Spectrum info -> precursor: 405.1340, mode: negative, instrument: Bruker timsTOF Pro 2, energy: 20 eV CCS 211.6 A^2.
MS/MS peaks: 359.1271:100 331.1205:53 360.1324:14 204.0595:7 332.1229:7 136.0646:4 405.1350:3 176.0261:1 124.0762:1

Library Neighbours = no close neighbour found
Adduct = [M+HCOO]-
Candidate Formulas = C21H22F2OS (-0.4 ppm), C18H21ClN4O2 (+1.4 ppm), C16H26ClN2O3P (-3.2 ppm), C10H26Cl2N8S (-5.6 ppm), C12H28N2O6S2 (-8.6 ppm); 92 CHNOPSFCl formulas within 10 ppm
Formula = C18H21ClN4O2
